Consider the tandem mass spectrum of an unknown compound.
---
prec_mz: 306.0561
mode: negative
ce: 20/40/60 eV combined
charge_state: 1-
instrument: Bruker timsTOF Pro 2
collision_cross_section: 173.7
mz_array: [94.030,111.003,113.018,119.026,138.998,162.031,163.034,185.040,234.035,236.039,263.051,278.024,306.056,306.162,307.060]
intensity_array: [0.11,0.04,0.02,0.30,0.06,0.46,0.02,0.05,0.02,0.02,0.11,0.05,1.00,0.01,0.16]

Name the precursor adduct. [M-H]-. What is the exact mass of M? 307.0627. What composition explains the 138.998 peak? C5H3N2OS-. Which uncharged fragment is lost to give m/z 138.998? C8H9NO3. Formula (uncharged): C13H13N3O4S. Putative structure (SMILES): CCOC(=O)c1sc(NC(=O)c2ccc(=O)[nH]c2)nc1C. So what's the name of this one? ethyl 4-methyl-2-(6-oxo-1,6-dihydropyridine-3-amido)-1,3-thiazole-5-carboxylate.
